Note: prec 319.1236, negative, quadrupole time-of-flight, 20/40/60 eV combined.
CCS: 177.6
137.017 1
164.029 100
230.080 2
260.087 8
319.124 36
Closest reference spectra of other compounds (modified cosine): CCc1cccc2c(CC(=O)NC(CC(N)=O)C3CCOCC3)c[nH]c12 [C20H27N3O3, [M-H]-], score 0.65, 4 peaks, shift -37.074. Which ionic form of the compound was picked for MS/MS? [M-H]-. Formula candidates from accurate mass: C15H20N4O2S (+0.6 ppm), C14H24O6S (+4.7 ppm), C9H20ClF3N6O (-9.5 ppm); 48 CHNOPSFCl formulas within 10 ppm. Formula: C15H20N4O2S. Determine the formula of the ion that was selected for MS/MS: C15H19N4O2S-. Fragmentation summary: 260.087 C13H14N3OS-, 164.029 C7H6N3S-. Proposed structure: Cc1csc2c(NC(CC(N)=O)C3CCOCC3)ncnc12.
